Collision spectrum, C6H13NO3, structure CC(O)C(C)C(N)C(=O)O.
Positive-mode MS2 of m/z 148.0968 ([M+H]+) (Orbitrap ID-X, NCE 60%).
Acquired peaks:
DOMINANT, over 30% | 42.034,57.070,58.065,67.054,74.023
INTERMEDIATE, 5 to 30% | 41.039,43.018,44.049,45.033,46.029,56.049,65.038,84.081
MINOR, up to 5% | 69.057,70.029
